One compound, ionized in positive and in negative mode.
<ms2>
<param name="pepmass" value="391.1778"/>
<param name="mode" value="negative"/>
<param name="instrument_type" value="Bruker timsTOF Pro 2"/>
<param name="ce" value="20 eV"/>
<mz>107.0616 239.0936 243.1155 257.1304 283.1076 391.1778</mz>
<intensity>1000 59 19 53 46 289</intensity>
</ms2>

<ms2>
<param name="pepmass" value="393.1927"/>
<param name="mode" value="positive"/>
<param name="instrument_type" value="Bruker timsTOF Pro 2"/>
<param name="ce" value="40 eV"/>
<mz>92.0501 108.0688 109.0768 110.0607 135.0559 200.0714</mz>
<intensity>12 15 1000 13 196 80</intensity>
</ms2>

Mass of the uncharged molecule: 392.1851 from 391.1778 as [M-H]-, 392.1854 from 393.1927 as [M+H]+.
Q: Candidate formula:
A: C22H24N4O3
Q: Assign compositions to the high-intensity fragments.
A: from the [M+H]+ precursor, 200.0714 C12H10NO2+; 135.0559 C7H7N2O+; 109.0768 C6H9N2+
Q: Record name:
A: 1-(3-methylpyridin-4-yl)-3-{[2-(4-propoxyphenoxy)pyridin-3-yl]methyl}urea
Q: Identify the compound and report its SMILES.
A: CCCOc1ccc(Oc2ncccc2CNC(=O)Nc2ccncc2C)cc1
